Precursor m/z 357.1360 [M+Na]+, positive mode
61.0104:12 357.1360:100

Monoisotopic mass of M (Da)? 334.1463. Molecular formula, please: C16H22N4O2S. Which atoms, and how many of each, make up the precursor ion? C16H22N4NaO2S+. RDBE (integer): 8. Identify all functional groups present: sulfonamide; benzene ring. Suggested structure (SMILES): C(CNc1ccc(C)nn1)NS(=O)(=O)c1cc(C)c(C)cc1C. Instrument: Orbitrap ID-X. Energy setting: NCE 20/45/60 merged.
